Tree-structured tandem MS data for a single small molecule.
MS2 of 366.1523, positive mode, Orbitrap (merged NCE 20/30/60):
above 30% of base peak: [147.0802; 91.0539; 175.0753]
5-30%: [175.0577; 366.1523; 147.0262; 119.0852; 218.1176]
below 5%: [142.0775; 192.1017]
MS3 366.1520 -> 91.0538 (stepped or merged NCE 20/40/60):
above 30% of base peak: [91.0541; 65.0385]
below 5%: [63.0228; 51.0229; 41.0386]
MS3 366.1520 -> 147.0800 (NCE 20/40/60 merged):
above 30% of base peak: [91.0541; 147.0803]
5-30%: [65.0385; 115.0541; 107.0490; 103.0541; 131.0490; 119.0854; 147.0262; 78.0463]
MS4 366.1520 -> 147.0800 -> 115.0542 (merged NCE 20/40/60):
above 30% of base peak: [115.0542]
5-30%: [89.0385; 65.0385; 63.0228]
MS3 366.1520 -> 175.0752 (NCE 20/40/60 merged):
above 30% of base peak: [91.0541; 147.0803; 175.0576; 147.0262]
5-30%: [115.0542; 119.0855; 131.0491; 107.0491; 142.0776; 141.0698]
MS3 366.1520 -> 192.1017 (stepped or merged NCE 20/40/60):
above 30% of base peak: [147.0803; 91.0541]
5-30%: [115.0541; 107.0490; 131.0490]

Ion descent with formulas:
C22H24NO2S+ -(C15H17NO2S)-> C7H7+
C22H24NO2S+ -(C12H13NOS)-> C10H11O+ -(CH4O)-> C9H7+
C22H24NO2S+ -(C11H13NS)-> C11H11O2+
C22H24NO2S+ -(C11H10S)-> C11H14NO2+
Adduct: [M+H]+
Formula: C22H23NO2S
Smiles: COc1ccccc1C1(C(=O)NC(C)Cc2csc3ccccc23)CC1
